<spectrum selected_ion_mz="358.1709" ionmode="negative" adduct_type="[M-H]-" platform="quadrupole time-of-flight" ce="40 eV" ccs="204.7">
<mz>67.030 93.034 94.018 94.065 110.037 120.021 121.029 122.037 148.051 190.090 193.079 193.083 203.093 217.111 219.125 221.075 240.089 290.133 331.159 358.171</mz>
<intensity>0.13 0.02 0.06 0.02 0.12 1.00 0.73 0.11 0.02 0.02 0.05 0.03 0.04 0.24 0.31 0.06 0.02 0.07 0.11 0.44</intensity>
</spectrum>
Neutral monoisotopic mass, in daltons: 359.1780
Assign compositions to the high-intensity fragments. 331.159 C17H23N4OS-, 290.133 C15H20N3OS-, 219.125 C11H15N4O-, 122.037 C5H4N3O-, 121.029 C5H3N3O-, 120.021 C5H2N3O-, 110.037 C4H4N3O-, 67.030 C3H3N2-
What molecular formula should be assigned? C18H25N5OS
rdbe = 9
Can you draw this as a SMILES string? CCCc1nc(CN2CCC3(CC2)CC3NC(=O)c2cc[nH]n2)cs1
